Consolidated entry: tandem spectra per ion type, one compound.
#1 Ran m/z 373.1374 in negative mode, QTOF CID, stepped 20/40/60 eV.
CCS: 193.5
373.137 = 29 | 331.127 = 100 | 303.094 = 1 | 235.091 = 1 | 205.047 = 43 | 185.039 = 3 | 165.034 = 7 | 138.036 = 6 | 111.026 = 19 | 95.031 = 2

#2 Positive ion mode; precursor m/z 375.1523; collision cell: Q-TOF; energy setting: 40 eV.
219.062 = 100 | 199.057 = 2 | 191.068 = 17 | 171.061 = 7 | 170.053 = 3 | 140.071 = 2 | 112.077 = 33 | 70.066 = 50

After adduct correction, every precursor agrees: 374.1447 from 373.1374 as [M-H]-, 374.1450 from 375.1523 as [M+H]+.
What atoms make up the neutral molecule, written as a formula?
C20H20F2N2O3
Fragment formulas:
from the [M-H]- precursor, 331.127 C18H17F2N2O2-; 205.047 C12H7F2O-; 165.034 C12H5O-; 138.036 C7H5FNO-
Proposed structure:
CC(=O)N1CCCC1C(=O)NCc1ccc(Oc2ccccc2F)c(F)c1
Give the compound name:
(2R)-1-acetyl-N-{[3-fluoro-4-(2-fluorophenoxy)phenyl]methyl}pyrrolidine-2-carboxamide
